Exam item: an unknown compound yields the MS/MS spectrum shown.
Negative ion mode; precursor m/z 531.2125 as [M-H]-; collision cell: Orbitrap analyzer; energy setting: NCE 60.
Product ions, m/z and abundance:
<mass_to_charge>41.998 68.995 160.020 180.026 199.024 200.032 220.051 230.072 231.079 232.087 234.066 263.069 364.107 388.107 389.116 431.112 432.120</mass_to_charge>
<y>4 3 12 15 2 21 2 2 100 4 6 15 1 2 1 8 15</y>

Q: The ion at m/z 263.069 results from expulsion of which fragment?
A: C14H16N6
Q: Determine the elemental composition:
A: C29H27F3N6O
Q: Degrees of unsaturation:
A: 18
Q: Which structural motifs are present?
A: amide, tertiary amine, benzene ring, pyridine, piperazine, pyrazole, trifluoromethyl
Q: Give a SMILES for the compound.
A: Cc1ccc(C(=O)Nc2ccc(CN3CCN(C)CC3)c(C(F)(F)F)c2)cc1C#Cc1cnc2[nH]ncc2c1
